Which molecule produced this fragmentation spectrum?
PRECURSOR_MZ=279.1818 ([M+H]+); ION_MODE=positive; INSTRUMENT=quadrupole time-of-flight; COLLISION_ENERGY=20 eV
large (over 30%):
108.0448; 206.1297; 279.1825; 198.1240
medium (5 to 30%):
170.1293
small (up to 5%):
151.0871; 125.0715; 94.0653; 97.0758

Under [M+H]+, neutral M equals 279.1818 - 1.0073 = 278.1745 Da.
Elemental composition C14H22N4O2 (+0.9 ppm, RDBE 6), picked from 8 formulas within 10 ppm.
Working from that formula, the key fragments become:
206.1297 C11H16N3O+, loss of C3H7NO
198.1240 C9H16N3O2+, loss of C5H7N
170.1293 C8H16N3O+, loss of C6H7NO
151.0871 C8H11N2O+, loss of C6H12N2O
125.0715 C6H9N2O+, loss of C8H14N2O
108.0448 C6H6NO+, loss of C8H17N3O
Parts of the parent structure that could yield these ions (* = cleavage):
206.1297 *CN1CCN(C(=O)c2cccn2C)CC1
198.1240 *C(=O)N1CCN(CC(=O)N(C)C)CC1
170.1293 *N1CCN(CC(=O)N(C)C)CC1
108.0448 *C(=O)c1cccn1C
The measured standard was N,N-dimethyl-2-[4-(1-methyl-1H-pyrrole-2-carbonyl)piperazin-1-yl]acetamide (C14H22N4O2), SMILES CN(C)C(=O)CN1CCN(C(=O)c2cccn2C)CC1.
